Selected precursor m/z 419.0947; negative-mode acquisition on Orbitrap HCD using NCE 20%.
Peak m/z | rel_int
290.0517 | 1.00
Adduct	[M-H]-
Formula	C17H17FN6O4S
Smiles	CC(=O)NC(CSc1nc2c(=O)[nH]c(N)nc2n1Cc1ccc(F)cc1)C(=O)O
